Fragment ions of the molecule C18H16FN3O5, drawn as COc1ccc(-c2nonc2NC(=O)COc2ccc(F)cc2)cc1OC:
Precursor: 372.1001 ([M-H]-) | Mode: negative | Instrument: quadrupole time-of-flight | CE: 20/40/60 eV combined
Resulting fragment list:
       m/z     I(rel)
  372.1010        197
  209.0371         78
  193.0422         85
  135.0363         22
  111.0252       1000
   91.0187         63
